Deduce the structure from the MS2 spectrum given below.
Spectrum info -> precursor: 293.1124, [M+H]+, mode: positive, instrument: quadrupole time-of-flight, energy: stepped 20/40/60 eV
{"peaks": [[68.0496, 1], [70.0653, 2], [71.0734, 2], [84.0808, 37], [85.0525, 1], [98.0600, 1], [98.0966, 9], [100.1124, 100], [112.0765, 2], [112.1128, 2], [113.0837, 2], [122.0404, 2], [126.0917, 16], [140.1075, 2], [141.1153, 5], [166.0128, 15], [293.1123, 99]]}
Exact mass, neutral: 292.1046. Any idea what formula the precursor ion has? C15H18FN2OS+. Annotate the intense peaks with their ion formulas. 126.0917 C7H12NO+, 100.1124 C6H14N+, 84.0808 C5H10N+. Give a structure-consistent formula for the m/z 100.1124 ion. C6H14N+. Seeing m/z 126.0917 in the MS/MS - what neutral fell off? C8H6FNS. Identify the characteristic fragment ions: 84.0808 = tetrahydropyridinium (piperidine type). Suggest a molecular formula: C15H17FN2OS. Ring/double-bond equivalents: 8. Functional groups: amide, nitrile, thioether, benzene ring, piperidine, aryl fluoride. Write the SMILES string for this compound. CC1CCN(C(=O)CSc2ccc(C#N)cc2F)CC1.
